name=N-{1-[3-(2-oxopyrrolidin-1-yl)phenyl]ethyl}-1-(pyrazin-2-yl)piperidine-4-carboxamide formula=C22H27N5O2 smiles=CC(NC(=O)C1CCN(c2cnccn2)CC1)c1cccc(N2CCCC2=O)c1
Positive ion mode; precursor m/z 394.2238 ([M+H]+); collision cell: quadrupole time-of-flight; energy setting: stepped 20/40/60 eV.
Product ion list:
major [> 30 %]: [188.1080, 190.0983, 394.2247]
moderate [5–30 %]: [108.0563, 132.0814, 162.1035, 170.0972, 207.1249]
minor [≤ 5 %]: [118.0659, 120.0812, 134.0718, 144.0814]
Ion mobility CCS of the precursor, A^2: 187.2
